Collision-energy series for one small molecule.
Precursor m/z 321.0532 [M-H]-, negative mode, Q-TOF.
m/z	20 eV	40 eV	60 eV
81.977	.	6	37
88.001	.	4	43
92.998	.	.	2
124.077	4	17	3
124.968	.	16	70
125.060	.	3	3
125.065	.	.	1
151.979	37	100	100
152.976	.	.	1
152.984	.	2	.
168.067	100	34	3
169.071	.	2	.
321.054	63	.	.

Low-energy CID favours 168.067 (C8H10NO3-), whereas high-energy CID favours 151.979 (C4HF3NS-).
- Which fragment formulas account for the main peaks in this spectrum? 168.067 C8H10NO3-; 151.979 C4HF3NS-; 124.077 C7H10NO-
- Determine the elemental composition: C12H13F3N2O3S
- Translate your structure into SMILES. O=C(NC1CCC(C(=O)O)CC1)c1ncsc1C(F)(F)F
